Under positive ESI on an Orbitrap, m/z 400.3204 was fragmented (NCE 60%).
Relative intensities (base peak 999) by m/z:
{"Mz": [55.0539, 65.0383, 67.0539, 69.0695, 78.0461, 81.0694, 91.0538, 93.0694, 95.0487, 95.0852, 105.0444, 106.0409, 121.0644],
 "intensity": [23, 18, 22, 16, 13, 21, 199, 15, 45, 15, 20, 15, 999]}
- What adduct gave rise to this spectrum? [M+H]+
- Which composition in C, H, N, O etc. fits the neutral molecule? C26H41NO2
- Name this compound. (9Z,12Z)-N-(3-Methoxybenzyl)Octadeca-9,12-Dienamide
- Structural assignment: CCCCCC=CCC=CCCCCCCCC(=O)NCc1cccc(OC)c1
- Anyone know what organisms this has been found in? Lepidium meyenii
